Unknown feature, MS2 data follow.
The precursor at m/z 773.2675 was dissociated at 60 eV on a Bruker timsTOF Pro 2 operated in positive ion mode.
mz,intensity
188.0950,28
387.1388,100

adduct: [2M+H]+
neutral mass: 386.1300
precursor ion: C40H45N4O8S2+
fragments: 188.0950 C11H12N2O+
formula: C20H22N2O4S
rdbe: 11
groups: methoxy; aniline nitrogen; sulfonamide; benzene ring; pyridine
name: N-(2-ethyl-4-oxo-1,4-dihydroquinolin-6-yl)-4-methoxy-3,5-dimethylbenzene-1-sulfonamide
smiles: CCc1cc(=O)c2cc(NS(=O)(=O)c3cc(C)c(OC)c(C)c3)ccc2[nH]1
